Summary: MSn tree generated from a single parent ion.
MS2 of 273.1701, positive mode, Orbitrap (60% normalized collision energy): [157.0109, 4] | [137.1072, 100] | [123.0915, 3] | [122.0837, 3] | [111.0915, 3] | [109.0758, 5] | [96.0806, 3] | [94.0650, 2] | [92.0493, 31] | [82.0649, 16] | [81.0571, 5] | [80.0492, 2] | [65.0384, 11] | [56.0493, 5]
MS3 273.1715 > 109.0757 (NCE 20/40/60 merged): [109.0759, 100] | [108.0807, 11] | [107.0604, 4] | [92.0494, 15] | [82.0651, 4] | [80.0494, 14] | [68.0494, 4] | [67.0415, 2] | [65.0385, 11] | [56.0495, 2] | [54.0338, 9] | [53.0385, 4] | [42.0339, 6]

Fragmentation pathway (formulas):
C15H21N4O+ -(C9H12N2O)-> C6H9N2+
adduct	[M+H]+
formula	C15H20N4O
smiles	Cc1nn(C)c(C)c1C(C)C(=O)NCc1cccnc1
